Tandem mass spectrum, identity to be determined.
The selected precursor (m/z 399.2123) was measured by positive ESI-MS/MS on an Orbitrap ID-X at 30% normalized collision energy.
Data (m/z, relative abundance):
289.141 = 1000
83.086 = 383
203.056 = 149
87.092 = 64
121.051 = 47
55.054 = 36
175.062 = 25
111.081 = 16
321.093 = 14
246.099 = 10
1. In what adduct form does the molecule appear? [M+H]+
2. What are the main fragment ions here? 289.141 C13H17N6O2+; 203.056 C9H7N4O2+; 121.051 C5H5N4+; 87.092 C4H11N2+; 83.086 C6H11+
3. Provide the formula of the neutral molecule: C20H26N6O3
4. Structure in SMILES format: O=C(CCc1nc(-c2ncccn2)no1)N1CCN(C(=O)C2CCCCC2)CC1
